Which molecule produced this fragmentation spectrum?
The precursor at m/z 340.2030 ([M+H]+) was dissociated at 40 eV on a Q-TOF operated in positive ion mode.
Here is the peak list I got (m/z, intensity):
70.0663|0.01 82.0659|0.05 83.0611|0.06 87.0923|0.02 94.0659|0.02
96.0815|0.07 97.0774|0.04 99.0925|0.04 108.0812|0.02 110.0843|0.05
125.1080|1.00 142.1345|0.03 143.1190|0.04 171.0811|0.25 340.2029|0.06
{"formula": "C20H25N3O2", "smiles": "COc1ccc2cccc(CC(=O)NCC3CN4CCN3CC4)c2c1"}
